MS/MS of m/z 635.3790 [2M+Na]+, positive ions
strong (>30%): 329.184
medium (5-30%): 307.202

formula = C17H26N2O3
instrument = Bruker timsTOF Pro 2
collision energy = 20 eV
ccs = 254.7
